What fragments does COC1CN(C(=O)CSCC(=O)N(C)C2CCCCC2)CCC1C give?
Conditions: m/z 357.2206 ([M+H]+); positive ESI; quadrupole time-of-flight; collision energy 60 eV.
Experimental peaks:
96.082(302) <C6H10N+>; 98.097(242) <C6H12N+>; 99.081(355) <C6H11O+>; 110.097(76) <C7H12N+>; 118.033(190) <C4H8NOS+>; 128.108(224) <C7H14NO+>; 142.123(1000) <C8H16NO+>; 216.106(66) <C10H18NO2S+>
CCS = 189.6
